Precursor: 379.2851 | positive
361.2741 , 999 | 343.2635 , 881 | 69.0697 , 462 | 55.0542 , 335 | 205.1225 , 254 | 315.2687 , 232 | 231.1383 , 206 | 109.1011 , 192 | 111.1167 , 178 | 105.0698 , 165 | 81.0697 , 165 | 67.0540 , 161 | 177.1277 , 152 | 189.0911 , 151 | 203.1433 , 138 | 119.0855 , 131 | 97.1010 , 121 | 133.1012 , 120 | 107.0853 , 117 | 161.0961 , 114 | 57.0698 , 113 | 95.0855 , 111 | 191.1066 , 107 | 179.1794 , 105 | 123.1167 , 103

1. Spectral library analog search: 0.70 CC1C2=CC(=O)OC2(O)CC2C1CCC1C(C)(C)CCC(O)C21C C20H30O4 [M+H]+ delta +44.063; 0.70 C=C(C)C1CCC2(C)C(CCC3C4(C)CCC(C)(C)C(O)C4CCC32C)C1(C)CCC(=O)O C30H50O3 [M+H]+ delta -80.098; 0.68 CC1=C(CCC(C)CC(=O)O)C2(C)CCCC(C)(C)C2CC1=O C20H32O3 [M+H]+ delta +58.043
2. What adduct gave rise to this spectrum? [M+H-H2O]+
3. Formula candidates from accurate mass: C14H34F2N10O (-0.3 ppm), C16H40N6O3S (+0.3 ppm), C23H40O5 (+2.1 ppm), C18H41ClN4O3 (+4.2 ppm); 13 CHNOPSFCl formulas within 5 ppm
4. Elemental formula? C23H40O5
5. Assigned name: Radiclonic acid
6. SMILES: C(C(C)=CC(C)CC(CO)CC(C)CC(C)CC)=C(CC(C)C(=O)O)C(=O)O
7. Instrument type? Orbitrap ID-X, MSn scans merged into one pseudo-MS2
8. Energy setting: NCE 15/20/40/60 merged
